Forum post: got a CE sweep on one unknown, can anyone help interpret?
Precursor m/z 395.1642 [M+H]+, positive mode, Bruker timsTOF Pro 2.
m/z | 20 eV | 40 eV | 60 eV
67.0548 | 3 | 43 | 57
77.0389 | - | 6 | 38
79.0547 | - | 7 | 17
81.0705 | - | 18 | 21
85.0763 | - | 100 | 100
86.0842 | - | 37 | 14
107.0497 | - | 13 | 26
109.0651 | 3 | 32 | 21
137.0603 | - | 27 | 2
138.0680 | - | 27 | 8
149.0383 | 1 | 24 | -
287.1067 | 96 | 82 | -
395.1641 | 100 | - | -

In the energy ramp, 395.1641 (C19H27N2O5S+) starts as the base peak and 85.0763 (C4H9N2+) ends as it.
1. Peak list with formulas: 287.1067 C12H19N2O4S+, 138.0680 C8H10O2+, 137.0603 C8H9O2+, 109.0651 C7H9O+, 107.0497 C7H7O+, 86.0842 C4H10N2+, 85.0763 C4H9N2+, 81.0705 C6H9+
2. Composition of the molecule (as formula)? C19H26N2O5S
3. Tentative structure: COc1ccc(OC)c(S(=O)(=O)N2CCN(C(=O)CC3C=CCC3)CC2)c1
